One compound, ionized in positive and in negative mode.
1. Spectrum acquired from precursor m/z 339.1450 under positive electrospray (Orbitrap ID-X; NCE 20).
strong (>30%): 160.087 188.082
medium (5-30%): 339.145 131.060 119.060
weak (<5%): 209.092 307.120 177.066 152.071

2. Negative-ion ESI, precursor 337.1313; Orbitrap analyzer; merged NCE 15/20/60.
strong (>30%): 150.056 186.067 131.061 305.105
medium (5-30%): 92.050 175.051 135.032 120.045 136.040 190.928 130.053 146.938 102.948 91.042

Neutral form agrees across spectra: 338.1377 from 339.1450 as [M+H]+, 338.1386 from 337.1313 as [M-H]-.
Question: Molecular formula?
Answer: C18H18N4O3
Question: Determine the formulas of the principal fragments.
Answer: from the [M+H]+ precursor, 188.082 C10H10N3O+; 160.087 C9H10N3+; 131.060 C8H7N2+; 119.060 C7H7N2+
Question: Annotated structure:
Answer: COC(=O)c1ccccc1NC(=O)CNCn1cnc2ccccc21
Question: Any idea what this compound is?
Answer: methyl 2-({[(1H-benzimidazol-1-ylmethyl)amino]acetyl}amino)benzoate
